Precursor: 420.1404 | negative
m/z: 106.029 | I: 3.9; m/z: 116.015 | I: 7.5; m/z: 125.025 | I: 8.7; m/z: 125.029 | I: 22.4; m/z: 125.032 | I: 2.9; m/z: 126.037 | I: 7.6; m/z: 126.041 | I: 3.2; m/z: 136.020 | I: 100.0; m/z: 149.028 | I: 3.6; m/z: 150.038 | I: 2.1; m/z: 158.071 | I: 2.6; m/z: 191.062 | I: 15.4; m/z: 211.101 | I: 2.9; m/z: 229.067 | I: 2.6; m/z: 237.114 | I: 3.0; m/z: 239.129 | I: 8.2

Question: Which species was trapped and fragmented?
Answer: [M+Cl]-
Question: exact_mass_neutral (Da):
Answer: 385.1714
Question: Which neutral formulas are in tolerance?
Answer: C20H21F2N5O (-1.1 ppm), C15H32NO6PS (+5.7 ppm), C19H31NO3S2 (-9.2 ppm); 78 CHNOPSFCl formulas within 10 ppm
Question: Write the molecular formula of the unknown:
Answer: C20H21F2N5O
Question: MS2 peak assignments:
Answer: 239.129 C14H15N4-; 237.114 C14H13N4-; 191.062 C10H8FN2O-; 136.020 C7H3FNO-; 116.015 C7H2NO-
Question: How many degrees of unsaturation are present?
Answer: 12
Question: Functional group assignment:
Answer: amide, tertiary amine, benzene ring, pyridine, piperidine, aryl fluoride
Question: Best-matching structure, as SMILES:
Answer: c12ccccn1c(C1CCN(C(C)C(=O)Nc3ccc(F)cc3F)CC1)nn2
Question: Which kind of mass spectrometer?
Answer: Bruker timsTOF Pro 2
Question: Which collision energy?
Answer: 60 eV
Question: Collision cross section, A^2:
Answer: 197.5
